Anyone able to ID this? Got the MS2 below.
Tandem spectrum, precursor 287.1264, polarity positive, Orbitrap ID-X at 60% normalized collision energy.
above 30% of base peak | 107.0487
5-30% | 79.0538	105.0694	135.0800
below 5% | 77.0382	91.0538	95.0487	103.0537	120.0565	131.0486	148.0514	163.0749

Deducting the [M+H]+ adduct from the precursor gives 287.1264 - 1.0073 = 286.1191 Da.
5 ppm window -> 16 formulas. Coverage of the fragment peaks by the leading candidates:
C10H15FN6O3 +0.5 ppm, 100%
C15H17F3O2 +3.7 ppm, 100%
C13H14N6O2 +4.5 ppm, 100%
C17H18O4 -4.8 ppm, 100%
Candidate C17H18O4 preferred (-4.8 ppm, RDBE 9); candidates such as C15H17F3O2 achieve the same coverage only with more heteroatom kinds.
Candidate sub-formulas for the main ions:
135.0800 C9H11O+, loss of C8H8O3
107.0487 C7H7O+, loss of C10H12O3; hydroxybenzyl
105.0694 C8H9+, loss of C9H10O4
103.0537 C8H7+, loss of C9H12O4
95.0487 C6H7O+, loss of C11H12O3
79.0538 C6H7+, loss of C11H12O4
Product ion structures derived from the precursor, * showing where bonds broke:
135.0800 *C(=O)CCc1ccc(*)cc1
107.0487 *Cc1ccc(O)cc1
105.0694 *CCc1ccc(*)cc1
103.0537 *CCc1ccc(*)cc1
With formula C17H18O4, the structure that explains the spectrum is COc1cccc(OC)c1C(=O)CCc1ccc(O)cc1.
Which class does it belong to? Phenylpropanoids and polyketides / Linear 1,3-diarylpropanoids
